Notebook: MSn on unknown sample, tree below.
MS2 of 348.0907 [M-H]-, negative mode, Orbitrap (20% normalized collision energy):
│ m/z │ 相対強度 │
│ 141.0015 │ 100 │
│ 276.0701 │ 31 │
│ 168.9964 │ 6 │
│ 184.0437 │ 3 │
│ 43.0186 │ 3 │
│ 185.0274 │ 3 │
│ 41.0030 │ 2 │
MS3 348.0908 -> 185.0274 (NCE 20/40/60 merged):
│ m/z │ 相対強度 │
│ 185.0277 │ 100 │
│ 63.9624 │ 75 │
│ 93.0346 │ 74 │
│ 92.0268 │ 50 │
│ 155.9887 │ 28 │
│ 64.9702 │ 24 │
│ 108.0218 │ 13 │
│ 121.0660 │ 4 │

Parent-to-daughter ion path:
C17H18NO5S- -(C9H9NO2)-> C8H9O3S-
1. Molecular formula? C17H19NO5S
2. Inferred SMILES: CCOc1ccc(S(=O)(=O)N(C)Cc2ccccc2)cc1C(=O)O
